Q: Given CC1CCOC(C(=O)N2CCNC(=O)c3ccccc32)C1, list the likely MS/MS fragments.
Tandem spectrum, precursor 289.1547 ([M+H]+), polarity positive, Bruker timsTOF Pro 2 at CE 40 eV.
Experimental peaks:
mz                 Relative intensity Ion
========================================================
79.055             0.08               C6H7+
81.071             0.22               C6H9+
99.082             0.37               C6H11O+
118.066            0.78               C8H8N+
120.082            0.41               C8H10N+
145.077            0.50               C9H9N2+
163.088            1.00               C9H11N2O+
171.055            0.09               C10H7N2O+
Ion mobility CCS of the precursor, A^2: 163.1
